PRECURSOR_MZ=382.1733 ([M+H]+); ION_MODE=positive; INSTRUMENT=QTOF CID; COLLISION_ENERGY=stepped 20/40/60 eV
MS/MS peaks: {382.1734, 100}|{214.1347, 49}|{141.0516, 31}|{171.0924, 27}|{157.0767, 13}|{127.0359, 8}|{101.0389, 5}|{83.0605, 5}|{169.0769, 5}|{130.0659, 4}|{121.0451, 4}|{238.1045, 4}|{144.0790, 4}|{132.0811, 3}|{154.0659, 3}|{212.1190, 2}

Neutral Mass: 381.1653
Precursor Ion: C22H22F2N3O+
Fragments: 141.0516 C8H7F2+, 127.0359 C7H5F2+, 101.0389 C8H5+
Formula: C22H21F2N3O
Rdbe: 13
Groups: amide; aniline nitrogen; benzene ring; pyridine; piperazine; aryl fluoride
Smiles: O=C(CCc1cccc(F)c1F)N1CCN(c2cncc3ccccc23)CC1
Name: 3-(2,3-difluorophenyl)-1-[4-(isoquinolin-4-yl)piperazin-1-yl]propan-1-one
